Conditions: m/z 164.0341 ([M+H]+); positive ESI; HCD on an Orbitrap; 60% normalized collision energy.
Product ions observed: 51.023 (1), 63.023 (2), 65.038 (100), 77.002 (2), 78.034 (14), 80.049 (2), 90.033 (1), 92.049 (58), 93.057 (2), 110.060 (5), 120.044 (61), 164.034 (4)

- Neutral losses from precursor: CO2 (carbon dioxide) to 120.044
- Top-ranked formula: C8H5NO3
- Can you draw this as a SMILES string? O=C(O)c1cc2cnccc2o1
- What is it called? Furo[3,2-c]pyridine-2-carboxylic acid
